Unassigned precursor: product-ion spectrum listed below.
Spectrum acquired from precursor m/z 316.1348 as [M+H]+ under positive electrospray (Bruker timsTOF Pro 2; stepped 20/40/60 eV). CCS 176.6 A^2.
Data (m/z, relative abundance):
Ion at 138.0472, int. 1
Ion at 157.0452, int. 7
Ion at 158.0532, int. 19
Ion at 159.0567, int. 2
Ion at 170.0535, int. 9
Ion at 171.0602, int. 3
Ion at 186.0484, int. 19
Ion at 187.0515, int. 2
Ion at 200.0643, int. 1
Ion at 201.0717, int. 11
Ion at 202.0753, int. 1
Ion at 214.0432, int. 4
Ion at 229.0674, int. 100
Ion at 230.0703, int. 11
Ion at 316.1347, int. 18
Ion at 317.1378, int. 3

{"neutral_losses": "C4H9NO (morpholine) to 229.0674", "formula": "C18H18FNO3", "groups": "amide; methoxy; benzene ring; morpholine; aryl fluoride", "smiles": "COc1ccc(-c2ccc(C(=O)N3CCOCC3)c(F)c2)cc1"}
